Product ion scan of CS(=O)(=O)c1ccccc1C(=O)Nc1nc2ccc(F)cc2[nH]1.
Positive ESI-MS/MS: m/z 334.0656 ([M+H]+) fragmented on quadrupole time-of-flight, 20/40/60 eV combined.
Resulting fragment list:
- >30%: 183.012 [C8H7O3S+]
- 5-30%: 104.026, 185.009
- <5%: 151.993, 81.033, 109.029, 80.026, 91.054, 92.026, 76.031
